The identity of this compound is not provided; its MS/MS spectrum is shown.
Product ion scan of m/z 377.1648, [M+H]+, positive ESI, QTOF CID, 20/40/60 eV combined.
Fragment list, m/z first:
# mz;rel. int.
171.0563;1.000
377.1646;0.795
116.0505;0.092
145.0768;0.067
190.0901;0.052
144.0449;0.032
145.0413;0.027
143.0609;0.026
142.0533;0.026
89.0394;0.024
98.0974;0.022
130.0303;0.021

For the [M+H]+ case the neutral comes to 377.1648 - 1.0073 = 376.1575 Da.
Mass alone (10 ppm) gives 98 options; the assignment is C18H24N4O3S, error +1.6 ppm, RDBE 9.
Taking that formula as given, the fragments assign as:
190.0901 C8H16NO2S+, loss of C10H9N3O
171.0563 C10H7N2O+, loss of C8H18N2O2S
145.0768 C9H9N2+, loss of C9H16N2O3S
Substructure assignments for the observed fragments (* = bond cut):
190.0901 *CC1CCN(S(=O)(=O)CC)CC1
171.0563 *C(=O)c1ccnn1-c1ccccc1
145.0768 *c1ccnn1-c1ccccc1
Output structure CCS(=O)(=O)N1CCC(CNC(=O)c2ccnn2-c2ccccc2)CC1, formula C18H24N4O3S.
